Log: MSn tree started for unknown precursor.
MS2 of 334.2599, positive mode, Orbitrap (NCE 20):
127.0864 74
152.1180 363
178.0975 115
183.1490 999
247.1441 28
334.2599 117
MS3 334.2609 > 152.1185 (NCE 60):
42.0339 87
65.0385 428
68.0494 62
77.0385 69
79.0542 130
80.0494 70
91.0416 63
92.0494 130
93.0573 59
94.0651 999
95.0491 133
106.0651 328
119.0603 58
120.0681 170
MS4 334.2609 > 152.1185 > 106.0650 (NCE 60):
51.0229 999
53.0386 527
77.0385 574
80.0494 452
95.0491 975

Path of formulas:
C18H32N5O+ -(C10H18N2O)-> C8H14N3+ -(CH6N2)-> C7H8N+
adduct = [M+H]+
formula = C18H31N5O
smiles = CN(C)c1cccc(CNC(=O)NC2CCN(C(C)(C)C)CC2)n1
